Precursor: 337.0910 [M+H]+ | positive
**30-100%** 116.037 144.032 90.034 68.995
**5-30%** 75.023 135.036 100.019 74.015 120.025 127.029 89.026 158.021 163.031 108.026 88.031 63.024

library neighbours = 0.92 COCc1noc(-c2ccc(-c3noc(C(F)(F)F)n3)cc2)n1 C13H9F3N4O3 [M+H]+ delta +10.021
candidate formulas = C15H11F3N4O2 (+0.9 ppm), C10H9FN10O3 (-1.8 ppm), C7H19Cl2FN8S (+6.8 ppm); 101 CHNOPSFCl formulas within 10 ppm
formula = C15H11F3N4O2
fragments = 144.032 C8H4N2O+, 127.029 C8H3N2+, 116.037 C7H4N2+, 75.023 C6H3+, 68.995 CF3+
smiles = FC(F)(F)c1nc(-c2ccc(-c3nc(CC4CC4)no3)cc2)no1
name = 3-{4-[3-(cyclopropylmethyl)-1,2,4-oxadiazol-5-yl]phenyl}-5-(trifluoromethyl)-1,2,4-oxadiazole
instrument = Bruker timsTOF Pro 2
collision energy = 60 eV
ccs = 177.4
